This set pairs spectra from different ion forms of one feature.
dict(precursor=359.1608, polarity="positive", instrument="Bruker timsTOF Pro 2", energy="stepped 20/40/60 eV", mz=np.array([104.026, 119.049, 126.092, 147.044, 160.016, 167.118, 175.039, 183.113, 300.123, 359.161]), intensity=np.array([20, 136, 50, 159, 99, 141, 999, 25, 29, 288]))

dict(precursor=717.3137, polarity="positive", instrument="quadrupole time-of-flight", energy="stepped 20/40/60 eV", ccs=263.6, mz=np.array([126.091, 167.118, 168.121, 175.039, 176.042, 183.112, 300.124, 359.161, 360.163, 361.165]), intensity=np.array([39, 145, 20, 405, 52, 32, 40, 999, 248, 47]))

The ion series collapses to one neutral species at 358.1535 from 359.1608 as [M+H]+, 358.1532 from 717.3137 as [2M+H]+.
1. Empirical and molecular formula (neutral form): C19H22N2O5
2. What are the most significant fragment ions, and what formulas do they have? from the [2M+H]+ precursor, 359.161 C19H23N2O5+; 300.124 C17H18NO4+; 175.039 C10H7O3+; 167.118 C9H15N2O+; 126.091 C7H12NO+
3. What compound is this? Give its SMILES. CNC(=O)C12CCOCC1CN(C(=O)c1coc3ccc(OC)cc13)C2
